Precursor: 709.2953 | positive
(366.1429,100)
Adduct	[2M+Na]+
Formula	C18H21N3O4
Fragments	366.1429 C18H21N3NaO4+
Instrument	Bruker timsTOF Pro 2
Collision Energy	60 eV
Ccs	255.8
